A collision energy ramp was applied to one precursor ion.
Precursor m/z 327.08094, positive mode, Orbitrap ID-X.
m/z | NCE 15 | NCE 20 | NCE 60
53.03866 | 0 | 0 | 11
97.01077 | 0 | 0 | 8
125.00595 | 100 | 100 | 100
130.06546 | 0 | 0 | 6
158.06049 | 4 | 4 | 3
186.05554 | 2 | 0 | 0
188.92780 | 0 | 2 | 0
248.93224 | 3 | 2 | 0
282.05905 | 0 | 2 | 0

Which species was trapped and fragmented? [M+H-H2O]+. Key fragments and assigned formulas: 125.00595 C6H5OS+. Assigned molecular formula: C17H16N2O4S. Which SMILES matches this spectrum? N1(CC(N)=O)C(=O)C(O)(CC(=O)c2ccc(C)s2)c2ccccc21.
